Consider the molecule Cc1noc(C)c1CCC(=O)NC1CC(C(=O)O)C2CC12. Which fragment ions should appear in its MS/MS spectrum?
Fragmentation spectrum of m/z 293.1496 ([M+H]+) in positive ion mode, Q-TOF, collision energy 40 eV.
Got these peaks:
Mass	RelativeIntensity [%]	ion
68.049	12.9	C4H6N+
77.039	34.5	C6H5+
79.054	100.0	C6H7+
81.070	31.5	C6H9+
82.065	11.2	C5H8N+
83.050	6.9	C5H7O+
86.060	5.6	C4H8NO+
92.050	2.9	C6H6N+
96.081	11.7	C6H10N+
97.065	16.8	C6H9O+
107.050	5.6	C7H7O+
110.060	68.0	C6H8NO+
111.044	2.1	C6H7O2+
122.071	2.2	C8H10O+
124.078	18.3	C7H10NO+
125.061	5.7	C7H9O2+
127.087	3.8	C6H11N2O+
142.087	3.9	C7H12NO2+
152.071	22.9	C8H10NO2+
169.098	13.7	C8H13N2O2+
CCS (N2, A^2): 168.4
